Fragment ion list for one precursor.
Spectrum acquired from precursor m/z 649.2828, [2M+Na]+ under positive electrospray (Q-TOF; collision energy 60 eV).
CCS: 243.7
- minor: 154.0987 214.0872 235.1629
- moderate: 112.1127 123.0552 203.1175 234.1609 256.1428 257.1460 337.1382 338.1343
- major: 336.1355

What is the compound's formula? C14H23N3O3S
Can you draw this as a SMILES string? CCc1cc(C(=O)N(C)C2CCCCC2S(C)(=O)=O)[nH]n1
